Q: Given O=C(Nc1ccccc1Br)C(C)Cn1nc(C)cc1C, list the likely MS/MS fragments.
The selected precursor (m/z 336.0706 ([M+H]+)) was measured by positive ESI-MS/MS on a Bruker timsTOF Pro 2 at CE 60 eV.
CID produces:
- BIG PEAKS: 91.042, 109.076, 119.037, 132.081, 169.961
- MID-SIZE PEAKS: 146.060
Collision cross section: 168.9
